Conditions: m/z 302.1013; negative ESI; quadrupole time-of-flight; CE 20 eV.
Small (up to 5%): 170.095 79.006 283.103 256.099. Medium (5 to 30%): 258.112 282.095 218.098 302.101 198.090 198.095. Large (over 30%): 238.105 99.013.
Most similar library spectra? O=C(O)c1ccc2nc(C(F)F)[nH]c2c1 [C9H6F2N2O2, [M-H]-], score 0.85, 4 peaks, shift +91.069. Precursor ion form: [M-H]-. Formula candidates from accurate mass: C9H22FN3O3S2 (-0.3 ppm), C14H16F3NO3 (+1.1 ppm), C7H13F4N7O2 (+6.2 ppm), C7H19F2N7S2 (-8.5 ppm), C20H14FNO (+8.7 ppm); 42 CHNOPSFCl formulas within 10 ppm. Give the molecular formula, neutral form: C14H16F3NO3. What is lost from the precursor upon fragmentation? FH (hydrogen fluoride) to 282.095; CO2 (carbon dioxide) to 258.112. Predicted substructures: carboxylic acid; amide; benzene ring; trifluoromethyl. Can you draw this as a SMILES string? c1(NC(=O)CCC(F)(F)F)ccc(C(C)(C)C(=O)O)cc1. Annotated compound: 2-methyl-2-[4-(4,4,4-trifluorobutanamido)phenyl]propanoic acid.
